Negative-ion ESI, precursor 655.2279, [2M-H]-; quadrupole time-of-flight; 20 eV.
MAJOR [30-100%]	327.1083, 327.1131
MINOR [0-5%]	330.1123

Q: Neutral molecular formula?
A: C16H16N4O4
Q: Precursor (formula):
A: C32H31N8O8-
